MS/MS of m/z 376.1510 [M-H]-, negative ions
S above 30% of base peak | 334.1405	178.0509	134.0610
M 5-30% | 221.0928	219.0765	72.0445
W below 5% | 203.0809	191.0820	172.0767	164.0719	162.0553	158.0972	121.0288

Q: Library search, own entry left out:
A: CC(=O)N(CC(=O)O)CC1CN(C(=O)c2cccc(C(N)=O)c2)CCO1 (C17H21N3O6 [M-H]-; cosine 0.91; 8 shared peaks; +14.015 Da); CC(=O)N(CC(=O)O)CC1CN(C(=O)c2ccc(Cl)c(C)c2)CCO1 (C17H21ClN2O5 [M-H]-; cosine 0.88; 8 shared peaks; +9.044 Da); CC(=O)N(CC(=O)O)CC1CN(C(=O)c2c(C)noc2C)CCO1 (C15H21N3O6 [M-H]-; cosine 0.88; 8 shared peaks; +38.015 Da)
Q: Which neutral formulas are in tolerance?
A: C18H23N3O6 (-1.1 ppm), C10H25ClFN7O5 (-1.8 ppm), C18H24ClN5O2 (-9.5 ppm); 92 CHNOPSFCl formulas within 10 ppm
Q: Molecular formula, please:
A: C18H23N3O6
Q: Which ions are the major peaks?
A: 334.1405 C16H20N3O5-; 221.0928 C11H13N2O3-; 178.0509 C9H8NO3-; 134.0610 C8H8NO-; 72.0445 C3H6NO-
Q: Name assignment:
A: 2-[N-({4-[3-(methylcarbamoyl)benzoyl]morpholin-2-yl}methyl)acetamido]acetic acid
Q: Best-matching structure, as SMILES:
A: CNC(=O)c1cccc(C(=O)N2CCOC(CN(CC(=O)O)C(C)=O)C2)c1
Q: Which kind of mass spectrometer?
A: Bruker timsTOF Pro 2
Q: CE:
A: 40 eV
Q: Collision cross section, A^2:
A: 182.8
